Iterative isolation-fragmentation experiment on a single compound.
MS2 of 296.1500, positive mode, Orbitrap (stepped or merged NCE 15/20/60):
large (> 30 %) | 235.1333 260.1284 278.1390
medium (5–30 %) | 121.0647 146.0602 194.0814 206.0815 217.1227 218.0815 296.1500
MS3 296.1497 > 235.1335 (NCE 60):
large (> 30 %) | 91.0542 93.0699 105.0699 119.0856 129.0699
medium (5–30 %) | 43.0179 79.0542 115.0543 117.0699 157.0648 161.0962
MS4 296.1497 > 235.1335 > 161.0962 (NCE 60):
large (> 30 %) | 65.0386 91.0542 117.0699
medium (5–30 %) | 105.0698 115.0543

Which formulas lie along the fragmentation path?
C15H22NO5+ -(CH3NO2)-> C14H19O3+ -(C3H6O2)-> C11H13O+
By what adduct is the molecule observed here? [M+H]+. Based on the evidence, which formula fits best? C15H21NO5. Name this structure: Arcopiniol C. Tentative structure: COc1c(C)c(OCC(O)C(C)(C)O)cc2c1CNC2=O.
